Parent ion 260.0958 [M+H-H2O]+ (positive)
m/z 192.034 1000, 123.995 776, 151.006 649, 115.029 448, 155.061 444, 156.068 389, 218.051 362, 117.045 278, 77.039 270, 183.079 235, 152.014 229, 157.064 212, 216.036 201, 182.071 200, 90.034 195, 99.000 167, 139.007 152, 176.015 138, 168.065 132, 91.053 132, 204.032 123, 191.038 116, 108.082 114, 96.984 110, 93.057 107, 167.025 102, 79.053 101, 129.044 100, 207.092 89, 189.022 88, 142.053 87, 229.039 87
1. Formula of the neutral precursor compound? C14H16ClN3O
2. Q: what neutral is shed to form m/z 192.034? C5H8
3. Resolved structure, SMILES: Cc1c(Cl)cnc(N2CCC(O)(C3CC3)C2)c1C#N
4. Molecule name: 5-chloro-2-(3-cyclopropyl-3-hydroxypyrrolidin-1-yl)-4-methylpyridine-3-carbonitrile
5. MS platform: Bruker timsTOF Pro 2
6. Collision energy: 60 eV
7. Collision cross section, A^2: 163.8
